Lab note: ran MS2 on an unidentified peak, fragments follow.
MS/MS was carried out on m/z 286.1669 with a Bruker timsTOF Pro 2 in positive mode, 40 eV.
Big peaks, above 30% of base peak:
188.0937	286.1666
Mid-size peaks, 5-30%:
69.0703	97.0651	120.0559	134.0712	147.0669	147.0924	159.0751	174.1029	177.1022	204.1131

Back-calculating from [M+H]+, 286.1669 - 1.0073 yields a neutral mass of 285.1596 Da.
Only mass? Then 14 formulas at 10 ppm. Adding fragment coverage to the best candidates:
C15H19N5O +2.3 ppm, 94%
C13H24N3O2P -3.5 ppm, 77%
C14H24ClN3O -4.1 ppm, 59%
C14H23NO5 +7.0 ppm, 65%
C15H19N5O explains the most fragment signal, so it is taken as the formula (+2.3 ppm, 9 rings plus double bonds).
Explained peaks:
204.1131 C11H14N3O+, loss of C4H6N2
188.0937 C9H10N5+, loss of C6H10O
174.1029 C10H12N3+, loss of C5H8N2O
147.0669 C7H7N4+, loss of C8H13NO
120.0559 C6H6N3+, loss of C9H14N2O
97.0651 C6H9O+, loss of C9H11N5
69.0703 C5H9+, loss of C10H11N5O
Which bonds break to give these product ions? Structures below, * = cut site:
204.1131 *c1cncc(N2CCC3(CCOC3)C2)n1
147.0669 *c1cncc(-n2ccnc2*)n1
Best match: Cc1nccn1-c1cncc(N2CCC3(CCOC3)C2)n1 [C15H19N5O]
